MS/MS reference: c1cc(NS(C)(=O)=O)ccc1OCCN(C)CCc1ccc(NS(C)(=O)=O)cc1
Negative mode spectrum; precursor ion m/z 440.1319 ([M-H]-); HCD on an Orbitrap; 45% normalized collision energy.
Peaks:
strong (>30%): 78.9855 185.0146
medium (5-30%): 183.0354 196.0430
weak (<5%): 63.9620 169.9913
